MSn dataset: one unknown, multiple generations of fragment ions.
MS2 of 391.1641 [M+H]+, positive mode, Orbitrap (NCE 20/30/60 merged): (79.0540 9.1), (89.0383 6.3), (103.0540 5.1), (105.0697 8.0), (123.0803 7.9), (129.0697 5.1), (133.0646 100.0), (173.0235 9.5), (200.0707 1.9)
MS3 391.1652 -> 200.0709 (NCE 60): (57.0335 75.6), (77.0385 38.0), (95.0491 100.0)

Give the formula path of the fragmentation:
C23H23N2O4+ -(C11H13NO2)-> C12H10NO2+
1. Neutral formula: C23H22N2O4
2. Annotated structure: CCc1ccc(C(=O)N2CCN(C(=O)c3coc(=O)c4ccccc34)CC2)cc1
